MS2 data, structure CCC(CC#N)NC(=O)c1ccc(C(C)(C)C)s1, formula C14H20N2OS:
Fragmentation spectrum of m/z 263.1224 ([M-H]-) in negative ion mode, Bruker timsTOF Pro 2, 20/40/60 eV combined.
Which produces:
263.1227: 79 = C14H19N2OS-; 222.0962: 34 = C12H16NOS-; 182.0644: 11 = C9H12NOS-; 139.0589: 100 = C8H11S-
